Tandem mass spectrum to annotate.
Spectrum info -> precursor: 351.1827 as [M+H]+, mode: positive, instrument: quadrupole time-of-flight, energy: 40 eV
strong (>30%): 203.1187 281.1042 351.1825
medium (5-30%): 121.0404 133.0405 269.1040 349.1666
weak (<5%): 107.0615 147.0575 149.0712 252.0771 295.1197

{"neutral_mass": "350.1743", "precursor_ion": "C20H23N4O2+", "fragments": "281.1042 C15H13N4O2+; 269.1040 C14H13N4O2+; 203.1187 C12H15N2O+; 133.0405 C7H5N2O+; 121.0404 C6H5N2O+", "formula": "C20H22N4O2", "rdbe": "12", "groups": "amide, lactam, aniline nitrogen, benzene ring, pyridine", "name": "6-(azepan-1-yl)-N-(3-oxo-2,3-dihydro-1H-isoindol-5-yl)pyridine-3-carboxamide", "smiles": "O=C(Nc1ccc2c(c1)C(=O)NC2)c1ccc(N2CCCCCC2)nc1"}
